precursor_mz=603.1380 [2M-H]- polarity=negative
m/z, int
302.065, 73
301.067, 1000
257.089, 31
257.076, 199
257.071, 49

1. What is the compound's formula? C15H14N2O3S
2. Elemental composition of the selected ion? C30H27N4O6S2-
3. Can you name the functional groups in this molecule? carboxylic acid, amide, benzene ring, thiazole
4. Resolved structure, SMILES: O=C(O)c1csc(CNC(=O)C2CC2c2ccccc2)n1
5. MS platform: Bruker timsTOF Pro 2
6. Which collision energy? 20 eV
7. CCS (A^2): 237.1
